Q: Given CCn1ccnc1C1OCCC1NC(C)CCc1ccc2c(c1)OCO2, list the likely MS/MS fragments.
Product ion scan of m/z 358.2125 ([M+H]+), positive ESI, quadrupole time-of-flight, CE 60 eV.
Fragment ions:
> 30 % | 135.0445 [C8H7O2+]
5–30 % | 77.0393 [C6H5+]; 81.0452 [C4H5N2+]; 105.0339 [C7H5O+]; 109.0767 [C6H9N2+]; 137.0715 [C7H9N2O+]; 137.1079 [C8H13N2+]
≤ 5 % | 119.0858 [C9H11+]
CCS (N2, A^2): 178.8
